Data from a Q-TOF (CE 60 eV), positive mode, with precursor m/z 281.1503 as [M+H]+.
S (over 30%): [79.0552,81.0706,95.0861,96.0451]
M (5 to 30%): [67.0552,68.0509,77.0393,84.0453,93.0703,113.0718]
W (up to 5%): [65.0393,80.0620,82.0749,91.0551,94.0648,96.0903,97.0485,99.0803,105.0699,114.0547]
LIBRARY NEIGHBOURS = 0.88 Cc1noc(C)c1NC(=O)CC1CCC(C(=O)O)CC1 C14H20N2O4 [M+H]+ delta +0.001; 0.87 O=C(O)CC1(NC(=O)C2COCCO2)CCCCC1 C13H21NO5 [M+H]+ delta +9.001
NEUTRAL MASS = 280.1423
FORMULA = C14H20N2O4
FRAGMENTS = 96.0451 C5H6NO+; 95.0861 C7H11+; 81.0706 C6H9+; 79.0552 C6H7+; 77.0393 C6H5+
GROUPS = carboxylic acid; amide
SMILES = Cc1conc1CNC(=O)CC1CCC(C(=O)O)CC1
NAME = 4-({[(4-methyl-1,2-oxazol-3-yl)methyl]carbamoyl}methyl)cyclohexane-1-carboxylic acid
